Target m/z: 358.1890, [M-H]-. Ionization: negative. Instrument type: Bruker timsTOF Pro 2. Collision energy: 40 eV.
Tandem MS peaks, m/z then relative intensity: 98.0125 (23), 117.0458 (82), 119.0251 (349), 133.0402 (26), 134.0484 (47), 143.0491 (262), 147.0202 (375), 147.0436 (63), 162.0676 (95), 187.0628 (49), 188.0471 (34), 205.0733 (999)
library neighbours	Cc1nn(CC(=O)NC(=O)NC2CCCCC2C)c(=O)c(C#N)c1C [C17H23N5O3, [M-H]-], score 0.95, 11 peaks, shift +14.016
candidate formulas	C18H25N5O3 (+1.5 ppm), C15H32ClF2N3S (-3.0 ppm), C10H29N7O5S (+3.3 ppm); 40 CHNOPSFCl formulas within 10 ppm
formula	C18H25N5O3
groups	amide, imide, nitrile, urea
smiles	Cc1nn(CC(=O)NC(=O)NC2CCCC(C)C2C)c(=O)c(C#N)c1C
